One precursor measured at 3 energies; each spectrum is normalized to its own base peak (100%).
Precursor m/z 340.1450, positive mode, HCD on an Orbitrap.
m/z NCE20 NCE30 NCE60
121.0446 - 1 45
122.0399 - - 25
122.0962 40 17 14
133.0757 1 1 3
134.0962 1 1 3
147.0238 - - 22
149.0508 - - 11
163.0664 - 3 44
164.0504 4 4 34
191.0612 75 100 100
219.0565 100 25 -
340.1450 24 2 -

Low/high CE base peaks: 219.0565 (C11H8FN2O2+) / 191.0612 (C10H8FN2O+).
Q: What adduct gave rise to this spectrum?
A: [M+H]+
Q: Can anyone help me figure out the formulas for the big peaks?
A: 219.0565 C11H8FN2O2+, 191.0612 C10H8FN2O+, 163.0664 C9H8FN2+, 149.0508 C8H6FN2+, 122.0962 C8H12N+
Q: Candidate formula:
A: C19H18FN3O2
Q: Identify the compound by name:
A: N-(2,5-DIMETHYLPHENYL)-2-[3-(4-FLUOROPHENYL)-5-OXO-2,5-DIHYDRO-1H-PYRAZOL-1-YL]ACETAMIDE
Q: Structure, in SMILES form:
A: Cc1ccc(C)c(NC(=O)Cn2[nH]c(-c3ccc(F)cc3)cc2=O)c1
